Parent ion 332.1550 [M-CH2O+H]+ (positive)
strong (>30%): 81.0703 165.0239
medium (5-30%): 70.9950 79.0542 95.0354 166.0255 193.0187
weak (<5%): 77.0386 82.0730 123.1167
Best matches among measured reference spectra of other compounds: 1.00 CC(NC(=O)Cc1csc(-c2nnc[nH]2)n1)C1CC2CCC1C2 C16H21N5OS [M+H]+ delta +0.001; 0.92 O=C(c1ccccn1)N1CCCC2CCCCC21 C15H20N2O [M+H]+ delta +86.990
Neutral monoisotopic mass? 361.1572
Formula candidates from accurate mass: C17H23N5O2S (+2.9 ppm), C13H28FNO7S (+3.4 ppm), C9H28ClN9S2 (-4.1 ppm), C14H29F2NO3S2 (+7.2 ppm); 68 CHNOPSFCl formulas within 10 ppm
Elemental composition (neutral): C17H23N5O2S
Q: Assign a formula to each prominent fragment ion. 193.0187 C7H5N4OS+; 165.0239 C6H5N4S+; 95.0354 C3H3N4+; 81.0703 C6H9+; 79.0542 C6H7+
What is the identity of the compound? N-{1-[2-(azepan-1-yl)-2-oxoethyl]-1H-1,2,4-triazol-3-yl}-5-ethylthiophene-2-carboxamide
Proposed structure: CCc1ccc(C(=O)Nc2ncn(CC(=O)N3CCCCCC3)n2)s1
Which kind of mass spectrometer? Bruker timsTOF Pro 2
CE: 60 eV
CCS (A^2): 185.5
